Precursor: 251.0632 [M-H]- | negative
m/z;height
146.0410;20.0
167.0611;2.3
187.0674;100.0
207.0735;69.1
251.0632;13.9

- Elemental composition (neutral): C12H10F2N2O2
- Fragment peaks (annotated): 207.0735 C11H9F2N2-, 187.0674 C11H8FN2-
- What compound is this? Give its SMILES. Cc1nn(-c2ccccc2)c(C(F)F)c1C(=O)O
- MS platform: Orbitrap ID-X
- Which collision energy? NCE 20
